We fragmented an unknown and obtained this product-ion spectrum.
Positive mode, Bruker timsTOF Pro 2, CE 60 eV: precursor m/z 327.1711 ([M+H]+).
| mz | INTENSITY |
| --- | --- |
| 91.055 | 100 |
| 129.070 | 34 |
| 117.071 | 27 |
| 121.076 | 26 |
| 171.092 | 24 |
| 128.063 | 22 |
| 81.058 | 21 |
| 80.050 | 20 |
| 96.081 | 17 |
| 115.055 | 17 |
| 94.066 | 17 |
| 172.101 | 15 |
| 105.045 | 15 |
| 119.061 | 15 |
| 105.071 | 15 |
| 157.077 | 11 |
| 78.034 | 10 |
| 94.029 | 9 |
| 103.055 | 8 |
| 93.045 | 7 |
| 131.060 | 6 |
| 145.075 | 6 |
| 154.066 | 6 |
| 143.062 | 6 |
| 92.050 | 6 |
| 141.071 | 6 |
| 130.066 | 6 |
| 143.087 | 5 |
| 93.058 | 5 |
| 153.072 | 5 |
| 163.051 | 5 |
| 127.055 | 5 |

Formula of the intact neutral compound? C19H22N2O3
Molecular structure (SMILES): c1ccccc1CC1(CO)CCCN(c2cccc(C(=O)O)n2)C1
Identity: 6-[3-benzyl-3-(hydroxymethyl)piperidin-1-yl]pyridine-2-carboxylic acid
